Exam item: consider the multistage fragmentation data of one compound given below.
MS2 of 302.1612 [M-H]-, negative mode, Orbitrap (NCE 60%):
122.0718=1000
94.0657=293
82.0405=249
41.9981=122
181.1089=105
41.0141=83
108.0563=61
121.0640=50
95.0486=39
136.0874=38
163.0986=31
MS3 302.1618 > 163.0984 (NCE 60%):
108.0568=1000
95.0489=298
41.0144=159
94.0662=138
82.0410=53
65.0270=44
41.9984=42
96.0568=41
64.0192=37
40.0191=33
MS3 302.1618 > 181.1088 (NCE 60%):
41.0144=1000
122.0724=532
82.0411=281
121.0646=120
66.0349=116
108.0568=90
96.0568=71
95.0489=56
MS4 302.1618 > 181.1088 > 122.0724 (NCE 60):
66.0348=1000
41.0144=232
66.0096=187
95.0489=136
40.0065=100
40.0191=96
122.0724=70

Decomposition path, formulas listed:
C15H20N5O2- -(C7H9NO2)-> C8H11N4-
C15H20N5O2- -(C7H7NO)-> C8H13N4O- -(C2H5NO)-> C6H8N3-
Which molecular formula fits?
C15H21N5O2
In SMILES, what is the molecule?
Cc1cc(C)c(C(=O)NCC2CCC(c3n[nH]c(C)n3)O2)[nH]1
Identified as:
3,5-dimethyl-N-{[(2R,5S)-5-(3-methyl-1H-1,2,4-triazol-5-yl)oxolan-2-yl]methyl}-1H-pyrrole-2-carboxamide
